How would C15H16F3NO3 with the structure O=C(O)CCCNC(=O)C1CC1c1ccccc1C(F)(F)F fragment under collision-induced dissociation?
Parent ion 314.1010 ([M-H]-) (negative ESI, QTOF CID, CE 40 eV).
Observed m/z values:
68.995 5
84.045 4
102.056 15
124.041 12
125.039 32
125.045 8
140.052 3
145.027 100
145.046 15
159.041 4
165.050 4
168.046 17
181.052 10
185.057 4
211.038 13
296.090 5
Collision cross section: 169.1
